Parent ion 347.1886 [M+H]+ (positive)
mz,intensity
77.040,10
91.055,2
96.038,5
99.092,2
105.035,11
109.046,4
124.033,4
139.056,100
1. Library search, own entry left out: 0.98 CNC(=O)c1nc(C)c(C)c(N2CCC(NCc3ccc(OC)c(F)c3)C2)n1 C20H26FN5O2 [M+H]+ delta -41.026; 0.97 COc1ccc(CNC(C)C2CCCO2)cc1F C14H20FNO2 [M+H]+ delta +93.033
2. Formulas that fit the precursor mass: C18H23FN4O2 (+2.4 ppm), C10H22N10O4 (-3.5 ppm), C10H28ClFN8S (-4.9 ppm); 44 CHNOPSFCl formulas within 10 ppm
3. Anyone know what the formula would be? C18H23FN4O2
4. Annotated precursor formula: C18H24FN4O2+
5. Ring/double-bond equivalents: 9
6. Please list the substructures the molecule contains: methoxy; tertiary amine; benzene ring; piperazine; aryl fluoride
7. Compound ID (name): 1-[(5-cyclopropyl-1,3,4-oxadiazol-2-yl)methyl]-4-[(3-fluoro-4-methoxyphenyl)methyl]piperazine
8. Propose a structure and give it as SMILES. COc1ccc(CN2CCN(Cc3nnc(C4CC4)o3)CC2)cc1F
9. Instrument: Bruker timsTOF Pro 2
10. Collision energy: 60 eV
11. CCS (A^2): 182.6
